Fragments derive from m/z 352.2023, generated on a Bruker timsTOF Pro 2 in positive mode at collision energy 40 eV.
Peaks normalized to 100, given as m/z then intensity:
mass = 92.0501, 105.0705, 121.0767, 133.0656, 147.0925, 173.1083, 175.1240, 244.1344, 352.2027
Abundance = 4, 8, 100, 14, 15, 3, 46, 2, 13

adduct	[M+H]+
formula	C21H25N3O2
fragments	175.1240 C11H15N2+; 173.1083 C11H13N2+; 147.0925 C9H11N2+; 133.0656 C9H9O+; 121.0767 C7H9N2+; 105.0705 C8H9+; 92.0501 C6H6N+
smiles	c1ccc2c(c1)CC(C(=O)NC1CCN(c3cccc(C)n3)CC1)CO2
name	N-[1-(6-methylpyridin-2-yl)piperidin-4-yl]-3,4-dihydro-2H-1-benzopyran-3-carboxamide
